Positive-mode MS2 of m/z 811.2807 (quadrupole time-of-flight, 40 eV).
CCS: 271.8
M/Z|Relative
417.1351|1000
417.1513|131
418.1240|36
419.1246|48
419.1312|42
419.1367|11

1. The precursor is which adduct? [2M+Na]+
2. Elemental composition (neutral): C21H22N4O2S
